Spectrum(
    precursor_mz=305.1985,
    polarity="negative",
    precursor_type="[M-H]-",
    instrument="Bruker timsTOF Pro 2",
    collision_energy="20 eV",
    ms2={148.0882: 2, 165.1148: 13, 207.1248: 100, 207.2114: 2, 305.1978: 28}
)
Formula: C16H26N4O2
Smiles: Cc1nc(C2CCCCN2C(=O)CC2(O)CCCCC2)n[nH]1
Name: 2-(1-hydroxycyclohexyl)-1-[2-(5-methyl-1H-1,2,4-triazol-3-yl)piperidin-1-yl]ethan-1-one
